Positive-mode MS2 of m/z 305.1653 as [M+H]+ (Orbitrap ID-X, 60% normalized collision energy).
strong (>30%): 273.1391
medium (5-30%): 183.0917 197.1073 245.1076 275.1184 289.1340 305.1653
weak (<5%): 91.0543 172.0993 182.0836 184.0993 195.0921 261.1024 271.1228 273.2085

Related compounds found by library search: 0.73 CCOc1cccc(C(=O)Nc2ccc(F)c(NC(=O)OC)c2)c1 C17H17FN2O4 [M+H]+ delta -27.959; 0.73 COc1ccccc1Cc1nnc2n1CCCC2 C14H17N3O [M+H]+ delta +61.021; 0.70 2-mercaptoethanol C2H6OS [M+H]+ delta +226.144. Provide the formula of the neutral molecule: C20H20N2O. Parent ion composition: C20H21N2O+. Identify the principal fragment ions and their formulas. 289.1340 C19H17N2O+, 275.1184 C18H15N2O+, 273.1391 C19H17N2+, 245.1076 C17H13N2+, 183.0917 C12H11N2+. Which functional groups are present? methoxy, aniline nitrogen, benzene ring, pyridine. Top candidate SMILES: c1cccc(Nc2c3c(nc4ccccc24)CCCC3)c1OC.
